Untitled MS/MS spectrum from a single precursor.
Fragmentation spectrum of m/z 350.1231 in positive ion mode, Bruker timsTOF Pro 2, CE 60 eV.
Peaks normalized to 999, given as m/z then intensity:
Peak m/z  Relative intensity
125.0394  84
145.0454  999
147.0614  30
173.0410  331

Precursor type [M+H]+; M(neutral) = 350.1231 - 1.0073 = 349.1158 Da.
Elemental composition C18H20FNO3S (+3.0 ppm, RDBE 9), picked from 78 formulas within 10 ppm.
So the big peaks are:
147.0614 C10H8F+, loss of C8H13NO3S
145.0454 C10H6F+, loss of C8H15NO3S
Pieces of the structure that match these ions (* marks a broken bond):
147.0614 *c1ccc(F)c2ccccc12
145.0454 *c1ccc(F)c2ccccc12
ID: CS(=O)(=O)C1CCC(NC(=O)c2ccc(F)c3ccccc23)CC1  FORMULA: C18H20FNO3S
